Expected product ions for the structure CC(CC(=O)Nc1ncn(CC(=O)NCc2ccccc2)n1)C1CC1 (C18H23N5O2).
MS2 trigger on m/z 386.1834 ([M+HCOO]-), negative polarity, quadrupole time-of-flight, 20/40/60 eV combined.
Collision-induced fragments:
83.0372/6 "C2H3N4-"; 97.0522/15 "C3H5N4-"; 104.0516/2 "C7H6N-"; 126.0928/15 "C7H12NO-"; 151.0881/20; 193.1095/6 "C9H13N4O-"; 340.1782/100 "C18H22N5O2-"
CCS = 194.7
